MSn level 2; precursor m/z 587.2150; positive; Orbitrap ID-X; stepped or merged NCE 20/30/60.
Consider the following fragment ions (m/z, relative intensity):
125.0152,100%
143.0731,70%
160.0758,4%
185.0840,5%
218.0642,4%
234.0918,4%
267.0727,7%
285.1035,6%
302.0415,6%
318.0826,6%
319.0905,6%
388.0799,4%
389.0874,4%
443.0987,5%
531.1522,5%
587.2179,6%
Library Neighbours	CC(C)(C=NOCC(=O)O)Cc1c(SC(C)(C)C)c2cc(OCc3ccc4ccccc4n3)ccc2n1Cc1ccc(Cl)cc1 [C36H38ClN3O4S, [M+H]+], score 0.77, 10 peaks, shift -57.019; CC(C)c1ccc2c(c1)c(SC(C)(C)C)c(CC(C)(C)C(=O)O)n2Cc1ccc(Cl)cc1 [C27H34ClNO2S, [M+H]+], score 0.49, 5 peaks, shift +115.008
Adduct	[M+H]+
Formula	C34H35ClN2O3S
Precursor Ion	C34H36ClN2O3S+
Diagnostic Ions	125.0152 = chlorobenzyl
Class	Organoheterocyclic compounds > Quinolines and derivatives
Smiles	CC(C)(C)Sc1c(CC(C)(C)C(=O)O)n(Cc2ccc(Cl)cc2)c2ccc(OCc3ccc4ccccc4n3)cc12
Name	Quiflapon
